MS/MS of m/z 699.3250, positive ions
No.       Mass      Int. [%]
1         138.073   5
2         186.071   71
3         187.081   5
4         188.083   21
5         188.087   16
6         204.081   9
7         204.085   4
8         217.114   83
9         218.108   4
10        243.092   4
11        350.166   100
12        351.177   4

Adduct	[2M+H]+
Formula	C21H20FN3O
Fragments	217.114 C13H14FN2+; 188.087 C12H11FN+; 186.071 C12H9FN+
Smiles	c1(C(c2cccnc2)N(C)C(=O)Nc2ccccc2C)ccc(F)cc1
Name	3-[(4-fluorophenyl)(pyridin-3-yl)methyl]-3-methyl-1-(2-methylphenyl)urea
Instrument	Bruker timsTOF Pro 2
Collision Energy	60 eV
Ccs	259.8
